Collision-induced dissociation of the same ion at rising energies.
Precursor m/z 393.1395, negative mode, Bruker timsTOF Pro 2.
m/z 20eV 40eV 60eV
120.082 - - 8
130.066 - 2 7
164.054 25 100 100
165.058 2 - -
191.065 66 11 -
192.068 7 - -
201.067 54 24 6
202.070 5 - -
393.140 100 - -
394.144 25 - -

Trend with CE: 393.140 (C21H21N4O2S-) dominant early, 164.054 (C9H10NS-) dominant late.
Name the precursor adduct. [M-H]-. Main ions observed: 201.067 C11H9N2O2-, 191.065 C10H11N2S-, 164.054 C9H10NS-. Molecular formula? C21H22N4O2S. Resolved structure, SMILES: c12ccccc1CC(C(N)=O)N2CC(=O)Nc1sc2c(c1C#N)CCCCC2.
